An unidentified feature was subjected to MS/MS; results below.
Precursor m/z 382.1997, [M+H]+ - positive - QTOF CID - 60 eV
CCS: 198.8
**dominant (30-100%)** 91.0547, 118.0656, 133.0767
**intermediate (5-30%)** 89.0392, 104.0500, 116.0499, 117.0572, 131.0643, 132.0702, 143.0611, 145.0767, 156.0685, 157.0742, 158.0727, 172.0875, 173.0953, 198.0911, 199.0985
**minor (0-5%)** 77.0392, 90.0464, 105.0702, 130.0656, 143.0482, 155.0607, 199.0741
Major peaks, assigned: 172.0875 C10H10N3+; 158.0727 C9H8N3+; 91.0547 C7H7+; 90.0464 C7H6+; 89.0392 C7H5+
Which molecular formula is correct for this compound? C19H23N7O2
Connectivity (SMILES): Cc1ccc(-c2nnn(Cc3nc(CC(=O)NC4CCCCC4)no3)n2)cc1
